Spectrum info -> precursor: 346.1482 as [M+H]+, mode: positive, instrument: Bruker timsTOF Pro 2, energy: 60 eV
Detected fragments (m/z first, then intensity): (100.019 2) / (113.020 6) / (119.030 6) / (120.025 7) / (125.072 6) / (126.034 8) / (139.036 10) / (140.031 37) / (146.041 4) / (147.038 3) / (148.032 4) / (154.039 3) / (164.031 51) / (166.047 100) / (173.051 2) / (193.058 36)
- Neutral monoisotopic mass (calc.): 345.1401
- State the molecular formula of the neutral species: C17H17F2N5O
- Product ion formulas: 193.058 C10H7F2N2+, 164.031 C9H4F2N+, 125.072 C6H9N2O+, 113.020 C6H3F2+
- Identify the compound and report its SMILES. Cc1noc(C2CCN(Cc3c[nH]nc3-c3c(F)cccc3F)C2)n1
